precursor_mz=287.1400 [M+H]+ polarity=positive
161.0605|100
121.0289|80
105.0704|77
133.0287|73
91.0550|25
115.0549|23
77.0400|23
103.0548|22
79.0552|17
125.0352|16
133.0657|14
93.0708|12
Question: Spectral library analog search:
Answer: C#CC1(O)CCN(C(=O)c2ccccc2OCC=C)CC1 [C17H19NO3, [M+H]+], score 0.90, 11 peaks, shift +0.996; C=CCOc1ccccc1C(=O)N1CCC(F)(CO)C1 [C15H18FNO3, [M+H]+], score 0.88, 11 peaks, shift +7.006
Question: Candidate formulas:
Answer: C14H23O4P (-2.3 ppm), C16H18N2O3 (+3.4 ppm), C12H24ClFO4 (-7.0 ppm); 30 CHNOPSFCl formulas within 10 ppm
Question: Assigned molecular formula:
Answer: C16H18N2O3
Question: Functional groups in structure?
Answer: amide; alcohol; nitrile; benzene ring; pyrrolidine
Question: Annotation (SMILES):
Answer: C1(O)(CC#N)CCN(C(=O)c2ccccc2OCC=C)C1
Question: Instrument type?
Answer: Bruker timsTOF Pro 2
Question: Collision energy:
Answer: 40 eV
